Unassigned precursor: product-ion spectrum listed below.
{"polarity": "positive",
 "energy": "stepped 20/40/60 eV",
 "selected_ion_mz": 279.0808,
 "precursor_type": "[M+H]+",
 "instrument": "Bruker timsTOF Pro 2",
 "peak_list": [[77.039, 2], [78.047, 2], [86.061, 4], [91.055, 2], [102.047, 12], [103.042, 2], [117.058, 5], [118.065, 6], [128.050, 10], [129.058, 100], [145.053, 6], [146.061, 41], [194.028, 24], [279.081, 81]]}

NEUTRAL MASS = 278.0725
FORMULA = C13H14N2O3S
SMILES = O=S(=O)(c1cccc2cnccc12)N1CCOCC1
NAME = 5-(morpholine-4-sulfonyl)isoquinoline
